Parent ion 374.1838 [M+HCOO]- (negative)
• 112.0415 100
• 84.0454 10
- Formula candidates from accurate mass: C17H23N5O2 (+1.3 ppm), C17H31NOS2 (+2.7 ppm), C13H29ClFN3O3 (-7.7 ppm); 26 CHNOPSFCl formulas within 10 ppm
- Which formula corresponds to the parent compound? C17H23N5O2
- Give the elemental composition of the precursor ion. C18H24N5O4-
- Write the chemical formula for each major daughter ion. 112.0415 C5H6NO2-; 84.0454 C4H6NO-
- Give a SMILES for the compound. CNC(=O)C1CC(=O)N(C2CN(c3cc(C)nc(C4CC4)n3)C2)C1
- Which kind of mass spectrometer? Bruker timsTOF Pro 2
- Collision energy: 40 eV
- CCS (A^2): 198.1
